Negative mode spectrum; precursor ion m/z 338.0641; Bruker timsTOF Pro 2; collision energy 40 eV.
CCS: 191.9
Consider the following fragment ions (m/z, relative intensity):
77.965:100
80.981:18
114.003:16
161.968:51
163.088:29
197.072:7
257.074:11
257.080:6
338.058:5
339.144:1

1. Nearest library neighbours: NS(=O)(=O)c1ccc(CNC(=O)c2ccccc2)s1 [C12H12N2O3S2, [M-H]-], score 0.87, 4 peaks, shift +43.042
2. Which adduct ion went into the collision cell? [M-H]-
3. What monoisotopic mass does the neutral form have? 339.0711
4. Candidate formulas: C14H17N3O3S2 (+0.7 ppm), C14H15ClFN5S (-2.1 ppm), C14H14FN3O4S (+7.3 ppm); 92 CHNOPSFCl formulas within 10 ppm
5. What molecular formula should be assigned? C14H17N3O3S2
6. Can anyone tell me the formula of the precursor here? C14H16N3O3S2-
7. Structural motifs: amide, aniline nitrogen, sulfonamide, benzene ring, thiophene
8. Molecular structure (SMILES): c1(S(N)(=O)=O)ccc(CNC(=O)c2ccc(N(C)C)cc2)s1
